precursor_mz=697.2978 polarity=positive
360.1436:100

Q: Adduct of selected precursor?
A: [2M+Na]+
Q: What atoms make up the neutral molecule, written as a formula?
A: C18H19N5O2
Q: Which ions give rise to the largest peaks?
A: 360.1436 C18H19N5NaO2+
Q: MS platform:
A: Bruker timsTOF Pro 2
Q: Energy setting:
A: 60 eV
Q: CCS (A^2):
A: 252.4
